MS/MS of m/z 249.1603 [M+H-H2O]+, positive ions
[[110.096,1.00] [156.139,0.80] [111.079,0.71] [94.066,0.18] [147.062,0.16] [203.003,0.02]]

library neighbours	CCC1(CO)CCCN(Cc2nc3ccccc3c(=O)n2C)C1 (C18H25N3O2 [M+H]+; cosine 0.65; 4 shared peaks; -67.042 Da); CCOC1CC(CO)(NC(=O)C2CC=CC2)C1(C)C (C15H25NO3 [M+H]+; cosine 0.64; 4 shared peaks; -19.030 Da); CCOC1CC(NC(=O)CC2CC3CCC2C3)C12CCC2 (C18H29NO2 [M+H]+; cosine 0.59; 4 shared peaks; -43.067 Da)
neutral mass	266.1630
formula	C14H22N2O3
fragments	156.139 C9H18NO+; 111.079 C7H11O+; 110.096 C7H12N+; 94.066 C6H8N+
groups	amide, alcohol
smiles	CCOC1CC(O)(CNC(=O)c2ccc[nH]2)C1(C)C
instrument	Bruker timsTOF Pro 2
collision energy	20 eV
ccs	161.7
